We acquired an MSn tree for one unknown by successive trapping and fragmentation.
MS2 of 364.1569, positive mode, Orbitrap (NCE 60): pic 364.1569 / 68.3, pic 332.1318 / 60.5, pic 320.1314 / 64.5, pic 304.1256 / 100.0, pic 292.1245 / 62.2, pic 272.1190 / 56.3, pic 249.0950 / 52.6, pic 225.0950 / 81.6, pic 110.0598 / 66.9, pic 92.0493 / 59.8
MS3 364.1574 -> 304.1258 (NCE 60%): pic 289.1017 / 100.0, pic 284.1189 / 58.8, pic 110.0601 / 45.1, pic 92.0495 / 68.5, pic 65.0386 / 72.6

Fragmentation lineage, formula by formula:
C20H19FN5O+ -(CH4N2O)-> C19H15FN3+
ADDUCT: [M+H]+
FORMULA: C20H18FN5O
SMILES: Cc1cccc(-c2[nH]ncc2-c2ccc(F)c(-c3cnn(CCO)c3)c2)n1
